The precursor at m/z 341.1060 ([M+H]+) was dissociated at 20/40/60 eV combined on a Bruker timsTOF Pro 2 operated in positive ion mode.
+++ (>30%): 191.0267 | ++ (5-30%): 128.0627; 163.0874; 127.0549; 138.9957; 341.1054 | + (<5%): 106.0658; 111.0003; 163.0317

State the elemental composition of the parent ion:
C19H18ClN2O2+
Top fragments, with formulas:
191.0267 C11H8ClO+; 163.0874 C9H11N2O+; 128.0627 C10H8+
Looking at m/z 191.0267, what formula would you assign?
C11H8ClO+
Neutral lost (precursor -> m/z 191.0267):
C8H10N2O
Proposed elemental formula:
C19H17ClN2O2
Calculate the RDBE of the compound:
12
Functional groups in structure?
amide; aniline nitrogen; benzene ring; furan; aryl chloride
Elucidated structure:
CNC(=O)c1cccc(NCc2ccc(-c3ccccc3Cl)o2)c1
